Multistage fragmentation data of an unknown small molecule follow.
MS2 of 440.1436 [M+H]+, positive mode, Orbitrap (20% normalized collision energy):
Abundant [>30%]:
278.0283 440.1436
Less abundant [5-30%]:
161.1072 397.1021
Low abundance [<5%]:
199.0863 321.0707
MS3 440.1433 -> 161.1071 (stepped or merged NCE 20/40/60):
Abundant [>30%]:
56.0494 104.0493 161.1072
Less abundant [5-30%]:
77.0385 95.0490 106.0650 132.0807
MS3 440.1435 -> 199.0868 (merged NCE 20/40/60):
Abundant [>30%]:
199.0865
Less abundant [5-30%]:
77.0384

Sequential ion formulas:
C23H23FN3O3S+ -(C13H10FNO3S)-> C10H13N2+
{"formula": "C23H22FN3O3S", "smiles": "O=C(c1cccc(NS(=O)(=O)c2cccc(F)c2)c1)N1CCN(c2ccccc2)CC1"}
